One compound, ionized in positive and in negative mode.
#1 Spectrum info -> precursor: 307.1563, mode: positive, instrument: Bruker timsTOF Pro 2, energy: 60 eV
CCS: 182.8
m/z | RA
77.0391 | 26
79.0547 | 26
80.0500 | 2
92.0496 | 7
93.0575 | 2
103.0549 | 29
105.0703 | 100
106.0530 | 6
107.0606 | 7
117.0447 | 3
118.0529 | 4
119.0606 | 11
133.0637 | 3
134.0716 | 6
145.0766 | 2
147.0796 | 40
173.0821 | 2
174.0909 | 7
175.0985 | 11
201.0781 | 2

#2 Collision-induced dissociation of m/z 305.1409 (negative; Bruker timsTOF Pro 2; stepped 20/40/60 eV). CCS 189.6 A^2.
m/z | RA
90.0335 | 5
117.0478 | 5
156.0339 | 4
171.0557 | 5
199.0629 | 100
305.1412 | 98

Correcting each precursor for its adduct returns 306.1490 from 307.1563 as [M+H]+, 306.1482 from 305.1409 as [M-H]-.
1. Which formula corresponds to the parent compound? C18H18N4O
2. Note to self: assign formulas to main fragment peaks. from the [M+H]+ precursor, 175.0985 C9H11N4+, 105.0703 C8H9+, 103.0549 C8H7+, 79.0547 C6H7+, 77.0391 C6H5+
3. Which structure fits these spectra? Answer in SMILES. Cc1nc(-c2cccc(NC(=O)C(C)c3ccccc3)c2)n[nH]1
